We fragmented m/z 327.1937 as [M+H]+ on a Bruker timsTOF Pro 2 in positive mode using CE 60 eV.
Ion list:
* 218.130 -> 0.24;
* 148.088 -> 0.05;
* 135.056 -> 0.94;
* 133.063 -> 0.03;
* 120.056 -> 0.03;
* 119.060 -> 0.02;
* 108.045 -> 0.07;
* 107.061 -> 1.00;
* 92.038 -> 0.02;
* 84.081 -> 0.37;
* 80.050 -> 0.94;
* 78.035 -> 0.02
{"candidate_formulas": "C15H31ClO5 (+1.3 ppm), C14H31O6P (+1.8 ppm), C15H27N4O2P (-2.3 ppm), C17H22N6O (+2.8 ppm), C15H32Cl2N2O (-8.4 ppm); 32 CHNOPSFCl formulas within 10 ppm", "formula": "C17H22N6O", "fragments": "218.130 C12H16N3O+; 148.088 C8H10N3+; 135.056 C7H7N2O+; 120.056 C6H6N3+; 108.045 C6H6NO+; 107.061 C6H7N2+; 84.081 C5H10N+; 80.050 C5H6N+", "smiles": "C1CCC(Cn2cc(C3CC3)nn2)N1C(=O)c1c[nH]nc1C1CC1"}
